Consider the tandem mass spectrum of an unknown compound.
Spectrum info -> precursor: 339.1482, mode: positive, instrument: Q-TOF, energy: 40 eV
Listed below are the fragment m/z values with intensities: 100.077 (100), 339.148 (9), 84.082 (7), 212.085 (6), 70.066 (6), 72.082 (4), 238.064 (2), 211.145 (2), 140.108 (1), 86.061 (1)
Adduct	[M+H]+
Precursor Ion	C17H24ClN2O3+
Fragments	212.085 C11H15ClNO+; 100.077 C5H10NO+; 84.082 C5H10N+; 72.082 C4H10N+; 70.066 C4H8N+
Diagnostic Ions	100.077 = methylene-morpholinium, 84.082 = tetrahydropyridinium (piperidine type)
Formula	C17H23ClN2O3
Rdbe	7
Groups	amide, tertiary amine, benzene ring, piperidine, morpholine, aryl chloride
Smiles	CN1CCOC(C(=O)N2CCC(Oc3ccccc3Cl)CC2)C1
